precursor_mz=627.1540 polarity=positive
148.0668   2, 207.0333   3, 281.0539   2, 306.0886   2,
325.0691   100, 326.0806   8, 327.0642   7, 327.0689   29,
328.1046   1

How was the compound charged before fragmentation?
[2M+Na]+
Neutral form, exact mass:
302.0822
Composition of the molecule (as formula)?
C16H15ClN2O2
Molecular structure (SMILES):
CC(=O)Nc1cccc(C(=O)NCc2cccc(Cl)c2)c1
MS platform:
Bruker timsTOF Pro 2
CE:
40 eV
CCS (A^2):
234.8
